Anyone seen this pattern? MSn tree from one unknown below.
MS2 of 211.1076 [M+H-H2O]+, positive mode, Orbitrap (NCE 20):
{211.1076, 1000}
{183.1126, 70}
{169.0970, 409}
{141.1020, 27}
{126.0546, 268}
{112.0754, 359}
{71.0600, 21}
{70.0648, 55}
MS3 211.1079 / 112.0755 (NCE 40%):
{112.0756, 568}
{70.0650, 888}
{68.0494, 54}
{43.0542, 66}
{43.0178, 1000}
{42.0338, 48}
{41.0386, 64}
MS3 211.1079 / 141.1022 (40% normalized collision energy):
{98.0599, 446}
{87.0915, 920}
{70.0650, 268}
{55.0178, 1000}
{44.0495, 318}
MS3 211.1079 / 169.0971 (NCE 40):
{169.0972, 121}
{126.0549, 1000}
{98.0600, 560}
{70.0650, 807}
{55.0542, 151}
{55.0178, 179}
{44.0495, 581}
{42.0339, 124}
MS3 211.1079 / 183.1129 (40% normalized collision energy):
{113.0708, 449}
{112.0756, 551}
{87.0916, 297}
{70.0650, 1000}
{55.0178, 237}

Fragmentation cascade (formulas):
C10H15N2O3+, minus C4H5NO2 gives C6H10NO+
C10H15N2O3+, minus C3H2O2 gives C7H13N2O+
C10H15N2O3+, minus C2H2O gives C8H13N2O2+
C10H15N2O3+, minus CO gives C9H15N2O2+
State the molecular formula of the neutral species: C10H16N2O4
Can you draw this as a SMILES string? CC(=O)N1CCN(C(=O)CCC(=O)O)CC1
